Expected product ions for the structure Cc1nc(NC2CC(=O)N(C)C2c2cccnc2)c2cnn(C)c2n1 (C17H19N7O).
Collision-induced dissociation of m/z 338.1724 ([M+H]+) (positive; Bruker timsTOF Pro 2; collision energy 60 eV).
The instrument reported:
91.0548 362
117.0579 554 C8H7N+
118.0652 337 C8H8N+
131.0614 419 C8H7N2+
147.0667 999 C7H7N4+
147.0924 238 C9H11N2+
175.0847 151
